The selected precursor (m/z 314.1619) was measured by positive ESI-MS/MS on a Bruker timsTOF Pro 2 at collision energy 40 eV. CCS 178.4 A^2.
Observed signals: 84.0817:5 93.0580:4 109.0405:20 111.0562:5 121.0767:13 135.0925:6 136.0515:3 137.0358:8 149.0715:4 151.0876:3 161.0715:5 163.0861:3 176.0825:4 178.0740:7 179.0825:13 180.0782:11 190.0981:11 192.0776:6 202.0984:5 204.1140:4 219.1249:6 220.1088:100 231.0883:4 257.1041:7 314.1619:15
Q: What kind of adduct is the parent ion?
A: [M+H]+
Q: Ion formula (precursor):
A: C16H20N5O2+
Q: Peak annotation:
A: 257.1041 C13H13N4O2+, 220.1088 C11H14N3O2+, 190.0981 C10H12N3O+, 180.0782 C8H10N3O2+, 179.0825 C9H11N2O2+, 137.0358 C6H5N2O2+, 121.0767 C7H9N2+, 109.0405 C5H5N2O+
Q: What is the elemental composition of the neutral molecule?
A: C16H19N5O2
Q: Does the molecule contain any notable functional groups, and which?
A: amide; methoxy; aniline nitrogen; pyridine; piperazine; pyrimidine
Q: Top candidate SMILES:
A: COc1cc(C(=O)N2CCN(c3ccncc3)C(C)C2)ncn1
